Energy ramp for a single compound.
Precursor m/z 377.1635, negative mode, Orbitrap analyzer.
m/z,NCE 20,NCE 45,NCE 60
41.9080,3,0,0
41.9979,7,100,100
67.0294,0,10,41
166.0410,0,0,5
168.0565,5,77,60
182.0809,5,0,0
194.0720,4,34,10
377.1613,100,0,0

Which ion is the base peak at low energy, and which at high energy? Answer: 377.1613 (C18H22FN4O4-) and 41.9979 (CNO-), respectively.
1. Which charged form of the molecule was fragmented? [M-H]-
2. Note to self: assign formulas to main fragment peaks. 41.9979 CNO-
3. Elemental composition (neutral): C18H23FN4O4
4. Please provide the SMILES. Cc1nc(N2CCN(C(=O)c3ccc(COC(C)C)o3)CC2)[nH]c(=O)c1F
5. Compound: 5-fluoro-6-methyl-2-(4-{5-[(propan-2-yloxy)methyl]furan-2-carbonyl}piperazin-1-yl)-3,4-dihydropyrimidin-4-one
